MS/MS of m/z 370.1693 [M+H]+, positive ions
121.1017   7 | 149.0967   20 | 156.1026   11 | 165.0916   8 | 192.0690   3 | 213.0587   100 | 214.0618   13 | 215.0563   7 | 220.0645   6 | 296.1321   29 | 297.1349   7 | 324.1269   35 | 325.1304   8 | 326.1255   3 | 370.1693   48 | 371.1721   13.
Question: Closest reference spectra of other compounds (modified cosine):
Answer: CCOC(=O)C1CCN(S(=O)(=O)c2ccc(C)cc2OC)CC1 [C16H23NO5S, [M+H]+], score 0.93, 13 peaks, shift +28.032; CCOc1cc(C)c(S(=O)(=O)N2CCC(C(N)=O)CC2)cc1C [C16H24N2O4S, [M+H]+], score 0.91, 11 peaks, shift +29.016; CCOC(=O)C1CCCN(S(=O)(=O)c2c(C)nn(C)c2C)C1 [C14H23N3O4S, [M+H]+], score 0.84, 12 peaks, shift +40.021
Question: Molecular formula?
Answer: C18H27NO5S
Question: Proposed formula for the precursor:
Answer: C18H28NO5S+
Question: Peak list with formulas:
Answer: 324.1269 C16H22NO4S+, 296.1321 C15H22NO3S+, 220.0645 C8H14NO4S+, 213.0587 C10H13O3S+, 192.0690 C7H14NO3S+, 156.1026 C8H14NO2+, 149.0967 C10H13O+, 121.1017 C9H13+
Question: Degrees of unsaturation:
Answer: 6
Question: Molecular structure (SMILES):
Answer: CCOC(=O)C1CCN(S(=O)(=O)c2ccc(OCC)c(C)c2C)CC1
Question: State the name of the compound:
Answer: ethyl 1-(4-ethoxy-2,3-dimethylbenzenesulfonyl)piperidine-4-carboxylate
Question: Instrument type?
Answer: Bruker timsTOF Pro 2
Question: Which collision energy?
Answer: 20 eV
Question: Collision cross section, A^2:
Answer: 185.9
